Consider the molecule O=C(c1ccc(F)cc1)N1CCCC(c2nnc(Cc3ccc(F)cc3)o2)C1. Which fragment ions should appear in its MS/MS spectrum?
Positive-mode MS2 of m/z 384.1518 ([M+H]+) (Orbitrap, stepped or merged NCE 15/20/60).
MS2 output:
m/z=109.0444 int=3
m/z=112.0755 int=2
m/z=113.0393 int=5
m/z=123.0237 int=100
m/z=206.0973 int=3
m/z=245.1083 int=10
m/z=273.0832 int=4
m/z=384.1512 int=86
